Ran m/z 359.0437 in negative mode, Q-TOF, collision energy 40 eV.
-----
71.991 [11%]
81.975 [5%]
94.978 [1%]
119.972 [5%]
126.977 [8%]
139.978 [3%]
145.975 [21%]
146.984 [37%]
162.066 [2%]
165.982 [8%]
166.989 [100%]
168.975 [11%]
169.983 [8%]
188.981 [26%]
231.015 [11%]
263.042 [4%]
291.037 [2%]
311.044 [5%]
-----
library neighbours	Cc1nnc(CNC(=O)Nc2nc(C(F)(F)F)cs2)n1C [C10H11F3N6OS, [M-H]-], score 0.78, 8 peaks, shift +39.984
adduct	[M-H]-
candidate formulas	C13H11F3N4O3S (+1.6 ppm), C7H16ClF3N4O5S (+7.7 ppm), C16H8N8OS (-8.9 ppm); 157 CHNOPSFCl formulas within 10 ppm
formula	C13H11F3N4O3S
fragments	166.989 C4H2F3N2S-, 165.982 C4HF3N2S-, 146.984 C4HF2N2S-, 145.975 C4F2N2S-, 126.977 C4FN2S-, 81.975 C3NS-
groups	amide, methoxy, pyridine, thiazole, trifluoromethyl
smiles	N(Cc1cccnc1OC)C(=O)C(=O)Nc1nc(C(F)(F)F)cs1
